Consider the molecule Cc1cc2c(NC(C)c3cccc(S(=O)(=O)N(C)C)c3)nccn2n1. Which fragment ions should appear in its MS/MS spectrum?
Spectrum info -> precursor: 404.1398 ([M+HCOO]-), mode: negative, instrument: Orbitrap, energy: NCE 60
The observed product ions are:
strong (>30%): 44.9977 64.9698 [HO2S-] 106.0406 108.0119 [C2H6NO2S-] 147.0670 [C7H7N4-] 299.0602 [C14H11N4O2S-]
medium (5-30%): 63.9619 [O2S-] 132.0562 [C7H6N3-] 173.0827 [C9H9N4-] 235.0982 250.1219 253.1089
